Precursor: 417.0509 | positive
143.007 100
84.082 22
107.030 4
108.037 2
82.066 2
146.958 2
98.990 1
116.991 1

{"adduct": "[M+H]+", "neutral_mass": "416.0431", "formula": "C17H18ClFN2O3S2", "fragments": "143.007 C7H5ClF+, 107.030 C7H4F+, 84.082 C5H10N+", "diagnostic_ions": "84.082 = tetrahydropyridinium (piperidine type)", "smiles": "O=C(Cc1c(F)cccc1Cl)N1CCC(NS(=O)(=O)c2cccs2)CC1", "instrument": "Bruker timsTOF Pro 2", "collision_energy": "60 eV", "ccs": "189.9"}
